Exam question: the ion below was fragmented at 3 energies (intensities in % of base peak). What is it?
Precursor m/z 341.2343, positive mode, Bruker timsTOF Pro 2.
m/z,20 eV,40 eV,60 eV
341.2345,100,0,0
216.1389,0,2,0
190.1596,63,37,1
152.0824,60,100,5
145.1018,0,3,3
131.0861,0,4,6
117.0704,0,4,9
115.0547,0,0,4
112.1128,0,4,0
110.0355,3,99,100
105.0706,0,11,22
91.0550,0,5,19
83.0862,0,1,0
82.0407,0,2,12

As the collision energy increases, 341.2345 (C20H29N4O+) gives way to 110.0355 (C4H4N3O+) as the dominant ion.
ADDUCT	[M+H]+
FRAGMENTS	190.1596 C13H20N+; 152.0824 C7H10N3O+; 110.0355 C4H4N3O+; 105.0706 C8H9+; 91.0550 C7H7+; 82.0407 C3H4N3+
FORMULA	C20H28N4O
SMILES	CCCn1nccc1NC(=O)N1CCCC(C)(c2ccccc2)CC1
